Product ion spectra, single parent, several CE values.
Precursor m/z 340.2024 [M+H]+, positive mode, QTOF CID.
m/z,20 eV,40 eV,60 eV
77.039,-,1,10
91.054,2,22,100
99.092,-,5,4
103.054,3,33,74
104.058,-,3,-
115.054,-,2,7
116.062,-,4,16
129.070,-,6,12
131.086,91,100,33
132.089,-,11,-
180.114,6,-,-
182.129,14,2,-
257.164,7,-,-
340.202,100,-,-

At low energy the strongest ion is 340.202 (C20H26N3O2+), but at high energy 91.054 (C7H7+) outgrows it.
Question: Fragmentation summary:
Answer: 182.129 C9H16N3O+; 131.086 C10H11+; 129.070 C10H9+; 116.062 C9H8+; 103.054 C8H7+; 91.054 C7H7+; 77.039 C6H5+
Question: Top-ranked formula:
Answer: C20H25N3O2
Question: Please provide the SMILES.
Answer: C1CN(C(=O)C2(c3ccccc3)CCC2)CCN1Cc1cc(C)on1
